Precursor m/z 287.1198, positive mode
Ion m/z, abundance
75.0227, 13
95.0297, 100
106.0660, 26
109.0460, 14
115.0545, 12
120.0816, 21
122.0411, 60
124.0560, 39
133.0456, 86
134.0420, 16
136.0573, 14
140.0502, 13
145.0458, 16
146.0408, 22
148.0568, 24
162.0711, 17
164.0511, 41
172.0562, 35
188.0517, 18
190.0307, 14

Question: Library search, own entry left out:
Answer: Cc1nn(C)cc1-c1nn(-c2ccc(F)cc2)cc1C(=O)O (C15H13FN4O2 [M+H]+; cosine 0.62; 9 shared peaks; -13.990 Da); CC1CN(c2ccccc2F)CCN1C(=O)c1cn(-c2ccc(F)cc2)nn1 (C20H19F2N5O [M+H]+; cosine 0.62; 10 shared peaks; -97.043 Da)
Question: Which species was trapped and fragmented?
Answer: [M+H]+
Question: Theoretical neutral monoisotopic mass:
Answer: 286.1118
Question: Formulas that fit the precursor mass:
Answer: C16H15FN2O2 (+2.7 ppm), C8H19FN4O4S (+5.0 ppm), C9H20F2N4S2 (+9.7 ppm); 31 CHNOPSFCl formulas within 10 ppm
Question: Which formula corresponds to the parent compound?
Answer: C16H15FN2O2
Question: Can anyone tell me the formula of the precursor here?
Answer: C16H16FN2O2+
Question: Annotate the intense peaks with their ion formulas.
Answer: 188.0517 C11H7FNO+; 172.0562 C11H7FN+; 95.0297 C6H4F+
Question: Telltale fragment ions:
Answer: 109.0460 = fluorobenzyl
Question: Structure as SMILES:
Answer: O=C(c1ccc(=O)n(-c2ccc(F)cc2)c1)N1CCCC1
Question: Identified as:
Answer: 1-(4-fluorophenyl)-5-(pyrrolidine-1-carbonyl)-1,2-dihydropyridin-2-one
Question: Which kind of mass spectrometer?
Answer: Bruker timsTOF Pro 2
Question: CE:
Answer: 60 eV
Question: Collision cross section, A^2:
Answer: 254.6
